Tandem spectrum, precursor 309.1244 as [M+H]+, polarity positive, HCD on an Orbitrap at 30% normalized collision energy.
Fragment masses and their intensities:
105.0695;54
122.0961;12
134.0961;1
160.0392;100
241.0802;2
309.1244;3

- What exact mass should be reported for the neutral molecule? 308.1161
- Neutral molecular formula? C18H16N2O3
- Assign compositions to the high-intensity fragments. 160.0392 C9H6NO2+, 122.0961 C8H12N+, 105.0695 C8H9+
- What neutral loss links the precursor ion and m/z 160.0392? C9H11NO
- Report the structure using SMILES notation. O=C(CN1C(=O)c2ccccc2C1=O)NCCc1ccccc1
